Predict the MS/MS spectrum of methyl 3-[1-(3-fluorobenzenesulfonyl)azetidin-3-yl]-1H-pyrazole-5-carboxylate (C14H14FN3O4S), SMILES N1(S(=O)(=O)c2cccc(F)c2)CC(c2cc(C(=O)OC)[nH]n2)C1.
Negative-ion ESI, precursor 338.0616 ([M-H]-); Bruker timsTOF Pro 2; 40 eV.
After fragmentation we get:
LARGE [>30%]: [95.031 [C6H4F-], 110.041, 158.992, 174.003 [C6H5FNO2S-]]
MEDIUM [5-30%]: [79.981 [H2NO2S-], 90.035 [C6H4N-], 109.045, 111.025, 151.051 [C7H7N2O2-], 200.020 [C8H7FNO2S-]]
SMALL [<5%]: [139.051 [C6H7N2O2-], 178.062 [C8H8N3O2-]]
CCS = 173.7
